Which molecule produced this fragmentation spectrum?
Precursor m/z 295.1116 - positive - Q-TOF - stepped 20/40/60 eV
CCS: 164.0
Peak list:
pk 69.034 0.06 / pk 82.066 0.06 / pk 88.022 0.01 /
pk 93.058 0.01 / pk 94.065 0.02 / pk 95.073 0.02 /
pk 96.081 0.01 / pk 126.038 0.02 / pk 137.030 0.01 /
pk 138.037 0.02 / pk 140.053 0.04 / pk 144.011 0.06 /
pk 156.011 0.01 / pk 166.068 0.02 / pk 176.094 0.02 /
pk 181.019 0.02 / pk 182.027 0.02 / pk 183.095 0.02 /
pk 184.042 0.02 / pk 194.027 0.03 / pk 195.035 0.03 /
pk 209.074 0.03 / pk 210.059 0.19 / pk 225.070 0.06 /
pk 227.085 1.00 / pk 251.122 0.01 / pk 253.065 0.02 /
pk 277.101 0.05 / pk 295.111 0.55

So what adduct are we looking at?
[M+H]+
What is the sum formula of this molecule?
C14H18N2O3S
Which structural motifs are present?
carboxylic acid, amide, piperidine, thiazole
Q: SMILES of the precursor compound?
Cc1nc(C2CCN(C(=O)C3CC3)CC2)sc1C(=O)O
